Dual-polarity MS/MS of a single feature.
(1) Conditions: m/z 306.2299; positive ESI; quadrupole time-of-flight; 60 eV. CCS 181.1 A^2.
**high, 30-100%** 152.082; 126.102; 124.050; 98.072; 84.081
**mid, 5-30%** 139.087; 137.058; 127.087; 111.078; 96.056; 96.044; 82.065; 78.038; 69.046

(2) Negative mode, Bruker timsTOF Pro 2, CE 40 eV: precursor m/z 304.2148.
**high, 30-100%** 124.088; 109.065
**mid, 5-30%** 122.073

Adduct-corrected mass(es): 305.2226 from 306.2299 as [M+H]+; 305.2221 from 304.2148 as [M-H]-.
- Suggest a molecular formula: C16H27N5O
- Major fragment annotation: from the [M+H]+ precursor, 152.082 C7H10N3O+; 126.102 C6H12N3+; 124.050 C5H6N3O+; 98.072 C4H8N3+; 84.081 C5H10N+
- Give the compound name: 1-[1-(cyclopropylmethyl)piperidin-4-yl]-3-(3-ethyl-1-methyl-1H-pyrazol-5-yl)urea
- Identify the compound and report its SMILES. CCc1cc(NC(=O)NC2CCN(CC3CC3)CC2)n(C)n1
